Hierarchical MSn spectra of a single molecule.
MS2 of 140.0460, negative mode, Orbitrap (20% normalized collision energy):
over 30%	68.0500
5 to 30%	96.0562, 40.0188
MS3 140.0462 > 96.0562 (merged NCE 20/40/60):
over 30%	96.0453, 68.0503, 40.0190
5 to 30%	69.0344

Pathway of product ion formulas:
C5H6N3O2- -(CO2)-> C4H6N3-
{"adduct": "[M-H]-", "formula": "C5H7N3O2", "smiles": "CCn1nncc1C(=O)O", "name": "1-ETHYL-1H-1,2,3-TRIAZOLE-5-CARBOXYLIC ACID"}
